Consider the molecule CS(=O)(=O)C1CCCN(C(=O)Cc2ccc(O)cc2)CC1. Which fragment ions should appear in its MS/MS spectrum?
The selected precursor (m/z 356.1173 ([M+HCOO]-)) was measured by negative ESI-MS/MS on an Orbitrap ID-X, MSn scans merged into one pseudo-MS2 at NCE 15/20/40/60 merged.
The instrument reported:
INTENSE [>30%]: m/z 63.962,78.986,310.112
MODERATE [5-30%]: m/z 44.998
FAINT [<5%]: m/z 133.029,230.119
